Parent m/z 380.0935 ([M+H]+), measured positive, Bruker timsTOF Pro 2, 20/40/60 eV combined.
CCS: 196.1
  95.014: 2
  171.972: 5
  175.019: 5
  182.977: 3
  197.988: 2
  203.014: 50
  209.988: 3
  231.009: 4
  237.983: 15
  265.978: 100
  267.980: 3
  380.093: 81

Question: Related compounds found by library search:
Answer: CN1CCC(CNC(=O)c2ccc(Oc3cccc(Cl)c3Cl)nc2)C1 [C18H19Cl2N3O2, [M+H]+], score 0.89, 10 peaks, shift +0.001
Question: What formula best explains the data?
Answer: C18H19Cl2N3O2
Question: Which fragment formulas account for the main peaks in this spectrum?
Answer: 265.978 C12H6Cl2NO2+, 237.983 C11H6Cl2NO+, 209.988 C10H6Cl2N+
Question: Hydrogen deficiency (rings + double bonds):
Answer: 10
Question: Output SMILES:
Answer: N(C)CC1CCN(C(=O)c2ccc(Oc3cccc(Cl)c3Cl)nc2)C1
Question: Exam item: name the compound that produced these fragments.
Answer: ({1-[6-(2,3-dichlorophenoxy)pyridine-3-carbonyl]pyrrolidin-3-yl}methyl)(methyl)amine
